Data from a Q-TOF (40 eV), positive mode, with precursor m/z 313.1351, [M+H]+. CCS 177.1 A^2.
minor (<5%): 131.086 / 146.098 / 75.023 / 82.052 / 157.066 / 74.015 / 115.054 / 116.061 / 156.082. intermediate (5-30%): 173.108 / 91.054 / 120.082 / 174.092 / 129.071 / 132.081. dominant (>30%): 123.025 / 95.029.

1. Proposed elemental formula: C18H17FN2O2
2. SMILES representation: C1(=O)CCC(NC(=O)c2cccc(F)c2)C(c2ccccc2)N1
